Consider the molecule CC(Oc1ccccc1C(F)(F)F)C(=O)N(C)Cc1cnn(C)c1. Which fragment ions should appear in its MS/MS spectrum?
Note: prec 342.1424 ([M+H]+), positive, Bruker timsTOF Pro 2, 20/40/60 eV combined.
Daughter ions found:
95.061, 100 [C5H7N2+] / 109.076, 5 [C6H9N2+] / 110.073, 13 / 124.087, 31 [C6H10N3+] / 152.083, 7 / 342.143, 79 [C16H19F3N3O2+]
